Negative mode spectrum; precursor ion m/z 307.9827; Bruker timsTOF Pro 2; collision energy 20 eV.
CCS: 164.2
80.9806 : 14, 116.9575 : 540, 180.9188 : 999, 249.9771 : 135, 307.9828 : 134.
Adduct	[M-H]-
Neutral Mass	308.9896
Candidate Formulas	C10H12ClNO4S2 (+1.1 ppm), C13H5F2NO4S (-2.5 ppm), C9HF2N7O2S (+6.2 ppm), C8H9ClFN5OS2 (-6.9 ppm), C7H11F3NO3PS2 (+9.6 ppm); 66 CHNOPSFCl formulas within 10 ppm
Formula	C10H12ClNO4S2
Fragments	249.9771 C8H9ClNO2S2-, 180.9188 C4H2ClO2S2-, 116.9575 C4H2ClS-
Smiles	O=C(O)CN(CC1CC1)S(=O)(=O)c1ccc(Cl)s1
